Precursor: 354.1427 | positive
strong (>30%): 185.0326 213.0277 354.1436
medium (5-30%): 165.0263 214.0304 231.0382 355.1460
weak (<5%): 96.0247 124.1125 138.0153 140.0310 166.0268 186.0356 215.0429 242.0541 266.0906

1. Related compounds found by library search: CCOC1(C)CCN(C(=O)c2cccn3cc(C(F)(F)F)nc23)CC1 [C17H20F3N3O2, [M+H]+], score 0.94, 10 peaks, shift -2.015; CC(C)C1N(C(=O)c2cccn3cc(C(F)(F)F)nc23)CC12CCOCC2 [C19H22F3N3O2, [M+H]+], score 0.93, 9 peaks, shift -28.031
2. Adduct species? [M+H]+
3. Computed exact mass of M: 353.1351
4. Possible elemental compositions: C17H18F3N3O2 (+0.9 ppm), C15H15N9O2 (+1.6 ppm), C12H21F6N3S (-1.7 ppm), C11H23N5O6S (-4.2 ppm), C9H19F4N5O5 (+9.0 ppm); 66 CHNOPSFCl formulas within 10 ppm
5. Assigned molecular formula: C17H18F3N3O2
6. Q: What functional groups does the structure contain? amide, pyridine, pyrrolidine, imidazole, trifluoromethyl
7. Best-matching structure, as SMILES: FC(F)(F)c1cn2cccc(C(=O)N3CC(C)(C)C4COCC43)c2n1
8. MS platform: Bruker timsTOF Pro 2
9. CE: stepped 20/40/60 eV
10. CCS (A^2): 178.1
